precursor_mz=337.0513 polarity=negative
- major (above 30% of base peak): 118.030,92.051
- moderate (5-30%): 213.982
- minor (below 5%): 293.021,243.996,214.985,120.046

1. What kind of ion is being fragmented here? [M-H]-
2. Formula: C16H16Cl2N2O2
3. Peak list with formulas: 213.982 C9H6Cl2NO-, 120.046 C7H6NO-, 118.030 C7H4NO-, 92.051 C6H6N-
4. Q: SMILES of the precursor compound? O=C(Cc1cccnc1)N(CCO)Cc1ccc(Cl)c(Cl)c1
5. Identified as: N-[(3,4-dichlorophenyl)methyl]-N-(2-hydroxyethyl)-2-(pyridin-3-yl)acetamide
6. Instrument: Bruker timsTOF Pro 2
7. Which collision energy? 20/40/60 eV combined
8. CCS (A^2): 181.5
